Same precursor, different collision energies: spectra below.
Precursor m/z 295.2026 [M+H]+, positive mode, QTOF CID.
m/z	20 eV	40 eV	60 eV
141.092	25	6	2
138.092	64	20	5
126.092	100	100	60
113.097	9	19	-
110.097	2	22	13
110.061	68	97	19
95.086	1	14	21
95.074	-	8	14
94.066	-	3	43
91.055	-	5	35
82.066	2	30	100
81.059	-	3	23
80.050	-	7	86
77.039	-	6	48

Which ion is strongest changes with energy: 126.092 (C7H12NO+) at the low end, 82.066 (C5H8N+) at the high end.
{"formula": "C16H26N2O3", "smiles": "CCc1noc(CC)c1CNC(=O)C1CCCOC1CC", "name": "N-[(3,5-diethyl-1,2-oxazol-4-yl)methyl]-2-ethyloxane-3-carboxamide"}
